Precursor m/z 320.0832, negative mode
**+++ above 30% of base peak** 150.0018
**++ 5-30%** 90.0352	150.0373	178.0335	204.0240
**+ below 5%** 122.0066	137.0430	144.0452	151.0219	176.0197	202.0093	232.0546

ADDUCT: [M-H]-
NEUTRAL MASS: 321.0896
CANDIDATE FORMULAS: C11H22Cl2FNO4 (-1.6 ppm), C13H15N5O3S (+2.9 ppm), C13H15F4N3S (-5.6 ppm), C7H15ClF3N7O2 (-7.2 ppm); 65 CHNOPSFCl formulas within 10 ppm
FORMULA: C13H15N5O3S
GROUPS: ester; amide; methoxy; thiophene
SMILES: COC(=O)c1c(NC(=O)Cn2cnnn2)sc2c1CCCC2
INSTRUMENT: Bruker timsTOF Pro 2
COLLISION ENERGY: 60 eV
